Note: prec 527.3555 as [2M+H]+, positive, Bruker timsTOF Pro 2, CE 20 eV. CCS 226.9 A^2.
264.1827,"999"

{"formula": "C13H21N5O", "precursor_ion": "C26H43N10O2+"}
